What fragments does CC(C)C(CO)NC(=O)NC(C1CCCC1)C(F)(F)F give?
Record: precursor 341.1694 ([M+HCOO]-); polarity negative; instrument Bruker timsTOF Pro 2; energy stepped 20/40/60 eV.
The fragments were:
Intermediate, 5–30 %:
255.1512 [C13H20FN2O2-]
Dominant, > 30 %:
128.0722 [C6H10NO2-]; 275.1587; 295.1649 [C13H22F3N2O2-]
Collision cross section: 173.1
